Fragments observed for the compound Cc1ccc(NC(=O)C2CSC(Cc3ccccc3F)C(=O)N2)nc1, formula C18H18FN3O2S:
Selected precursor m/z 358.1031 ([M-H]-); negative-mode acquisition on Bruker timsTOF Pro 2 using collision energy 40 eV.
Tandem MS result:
tall: m/z 184.042, 107.062
medium: m/z 204.049, 187.027, 187.022, 178.032, 176.086, 176.082, 144.043, 133.011, 115.010
CCS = 190.3
